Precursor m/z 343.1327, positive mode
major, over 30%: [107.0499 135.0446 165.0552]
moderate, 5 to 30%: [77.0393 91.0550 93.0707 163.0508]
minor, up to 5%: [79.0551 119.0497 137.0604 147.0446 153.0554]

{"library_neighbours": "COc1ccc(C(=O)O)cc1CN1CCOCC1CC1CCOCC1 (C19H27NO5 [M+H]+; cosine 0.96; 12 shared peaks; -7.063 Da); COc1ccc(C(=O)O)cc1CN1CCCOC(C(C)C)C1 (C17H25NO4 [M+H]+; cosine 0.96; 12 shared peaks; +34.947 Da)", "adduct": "[M+H]+", "formula": "C15H22N2O5S", "fragments": "165.0552 C9H9O3+, 135.0446 C8H7O2+, 107.0499 C7H7O+, 93.0707 C7H9+, 77.0393 C6H5+", "rdbe": "6", "smiles": "CCNS(=O)(=O)C1CCN(Cc2cc(C(=O)O)ccc2OC)C1", "instrument": "Bruker timsTOF Pro 2", "collision_energy": "40 eV", "ccs": "179.6"}
